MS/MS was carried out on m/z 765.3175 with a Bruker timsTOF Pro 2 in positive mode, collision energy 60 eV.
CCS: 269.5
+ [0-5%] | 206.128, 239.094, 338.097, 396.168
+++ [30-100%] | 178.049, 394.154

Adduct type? [2M+Na]+. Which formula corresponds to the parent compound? C20H22FN3O3. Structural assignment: COC(=O)C1(C(=O)N2CC(C)(C)C2c2nccn2-c2ccc(F)cc2)CC1.
